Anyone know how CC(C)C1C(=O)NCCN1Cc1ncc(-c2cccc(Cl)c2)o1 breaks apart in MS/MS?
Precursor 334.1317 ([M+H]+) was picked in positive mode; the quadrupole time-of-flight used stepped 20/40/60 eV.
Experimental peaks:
# above 30% of base peak
127.1234 / 137.0156 / 192.0215 / 306.1373
# 5-30%
98.0969 / 101.0389 / 102.0467 / 155.1182
CCS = 186.1
